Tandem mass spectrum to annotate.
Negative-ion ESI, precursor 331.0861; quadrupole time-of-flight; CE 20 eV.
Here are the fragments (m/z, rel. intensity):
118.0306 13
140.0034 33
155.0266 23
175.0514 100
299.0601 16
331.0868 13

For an [M-H]- ion, the uncharged species has mass 331.0861 + 1.0073 = 332.0934 Da.
83 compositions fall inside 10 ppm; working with C17H17ClN2O3 (+1.8 ppm; RDBE 10).
Assign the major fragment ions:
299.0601 C16H12ClN2O2-, loss of methanol (CH4O)
175.0514 C9H7N2O2-, loss of C8H9ClO
155.0266 C8H8ClO-, loss of C9H8N2O2
140.0034 C7H5ClO-, loss of C10H11N2O2
118.0306 C7H4NO-, loss of C10H12ClNO2
Structural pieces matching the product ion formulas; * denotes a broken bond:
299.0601 *c1ccc(Cl)cc1CC(=O)Nc1cccc(C(=O)NC)c1
175.0514 *C(=O)Nc1cccc(C(=O)NC)c1
155.0266 *Cc1cc(Cl)ccc1OC
140.0034 *c1cc(Cl)ccc1OC
Identified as 3-[2-(5-chloro-2-methoxyphenyl)acetamido]-N-methylbenzamide (C17H17ClN2O3); SMILES: CNC(=O)c1cccc(NC(=O)Cc2cc(Cl)ccc2OC)c1
